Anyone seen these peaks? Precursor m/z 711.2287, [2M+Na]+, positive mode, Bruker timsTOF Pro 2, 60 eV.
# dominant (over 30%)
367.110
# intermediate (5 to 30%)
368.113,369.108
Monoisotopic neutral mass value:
344.1195
What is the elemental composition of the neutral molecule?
C18H20N2O3S
